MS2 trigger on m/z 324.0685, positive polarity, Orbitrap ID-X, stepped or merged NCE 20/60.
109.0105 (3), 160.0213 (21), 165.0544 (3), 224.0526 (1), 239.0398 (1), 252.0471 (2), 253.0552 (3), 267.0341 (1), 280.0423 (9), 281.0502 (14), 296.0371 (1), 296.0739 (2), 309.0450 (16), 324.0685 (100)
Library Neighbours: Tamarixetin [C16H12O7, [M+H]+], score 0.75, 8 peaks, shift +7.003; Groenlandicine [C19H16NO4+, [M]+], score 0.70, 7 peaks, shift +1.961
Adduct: [M+H]+
Formula: C18H13NO3S
Neutral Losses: CH3 (a methyl radical) to 309.0450
Rdbe: 13
Class: Organoheterocyclic compounds > Benzopyrans > 1-benzopyrans
Smiles: CCc1cc2c(=O)c(-c3nc4ccccc4s3)coc2cc1O
